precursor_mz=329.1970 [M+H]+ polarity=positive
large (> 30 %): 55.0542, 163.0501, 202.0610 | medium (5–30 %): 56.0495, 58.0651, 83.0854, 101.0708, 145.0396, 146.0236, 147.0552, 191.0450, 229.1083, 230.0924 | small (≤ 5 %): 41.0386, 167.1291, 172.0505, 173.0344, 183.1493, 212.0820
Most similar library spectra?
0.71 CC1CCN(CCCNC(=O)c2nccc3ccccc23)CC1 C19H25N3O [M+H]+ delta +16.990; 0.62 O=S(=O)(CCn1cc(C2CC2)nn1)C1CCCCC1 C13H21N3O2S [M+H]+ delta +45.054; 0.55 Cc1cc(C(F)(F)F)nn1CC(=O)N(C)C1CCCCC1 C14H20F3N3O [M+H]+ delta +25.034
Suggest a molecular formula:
C18H24N4O2
Precursor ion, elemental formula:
C18H25N4O2+
Degree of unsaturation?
9
Which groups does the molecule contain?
amide; secondary amine; benzene ring; pyrimidine
Connectivity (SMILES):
C1(NCCCNC(=O)c2nc(=O)c3ccccc3[nH]2)CCCCC1
MS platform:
Orbitrap ID-X
CE:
NCE 60
